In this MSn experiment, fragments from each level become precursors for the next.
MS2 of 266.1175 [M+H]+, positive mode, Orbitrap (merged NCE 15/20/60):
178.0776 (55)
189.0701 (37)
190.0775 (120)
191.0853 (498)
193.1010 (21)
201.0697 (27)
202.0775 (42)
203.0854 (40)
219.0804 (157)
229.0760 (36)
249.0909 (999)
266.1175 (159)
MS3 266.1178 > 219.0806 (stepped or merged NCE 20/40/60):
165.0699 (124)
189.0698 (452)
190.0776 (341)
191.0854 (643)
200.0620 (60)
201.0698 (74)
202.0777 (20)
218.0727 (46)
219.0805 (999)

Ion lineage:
C17H16NO2+ -(CH5NO)-> C16H11O+
Question: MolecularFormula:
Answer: C17H15NO2
Question: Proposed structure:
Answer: c1ccc2c(c1)CC1NCCc3cc4c(c-2c31)OCO4
Question: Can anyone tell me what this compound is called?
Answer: Anonaine
Question: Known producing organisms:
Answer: Annona muricata, Annona glabra, Annona cherimola and 41 more
